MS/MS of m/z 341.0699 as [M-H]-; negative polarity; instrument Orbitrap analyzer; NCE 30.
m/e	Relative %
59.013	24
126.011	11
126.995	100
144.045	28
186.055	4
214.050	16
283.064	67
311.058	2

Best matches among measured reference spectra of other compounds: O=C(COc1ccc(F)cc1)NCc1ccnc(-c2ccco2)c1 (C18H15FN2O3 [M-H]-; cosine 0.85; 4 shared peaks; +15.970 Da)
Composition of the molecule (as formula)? C18H15ClN2O3
Product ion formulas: 214.050 C12H8NO3-; 144.045 C9H6NO-; 126.995 C6H4ClO-; 59.013 C2H3O2-
Any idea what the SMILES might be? O=C(COc1ccc(Cl)cc1)NCc1cncc(-c2ccco2)c1
